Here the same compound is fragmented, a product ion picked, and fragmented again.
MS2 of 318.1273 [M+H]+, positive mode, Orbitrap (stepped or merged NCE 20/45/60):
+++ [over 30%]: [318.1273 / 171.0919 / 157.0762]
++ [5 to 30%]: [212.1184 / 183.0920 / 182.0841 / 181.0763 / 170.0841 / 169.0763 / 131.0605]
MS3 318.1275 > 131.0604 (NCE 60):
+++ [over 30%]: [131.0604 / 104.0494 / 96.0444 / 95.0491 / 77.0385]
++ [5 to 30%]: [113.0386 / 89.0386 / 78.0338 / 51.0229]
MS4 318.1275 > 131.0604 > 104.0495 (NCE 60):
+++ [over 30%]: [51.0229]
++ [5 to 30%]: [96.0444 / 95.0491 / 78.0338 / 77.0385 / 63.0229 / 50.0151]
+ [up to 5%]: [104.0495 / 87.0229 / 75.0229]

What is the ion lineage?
C16H20N3O2S+ -(C8H13NO2S)-> C8H7N2+ -(CHN)-> C7H6N+
1. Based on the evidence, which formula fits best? C16H19N3O2S
2. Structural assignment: O=S(=O)(C1CC1)N1CCC(c2ccc3cccnc3n2)CC1
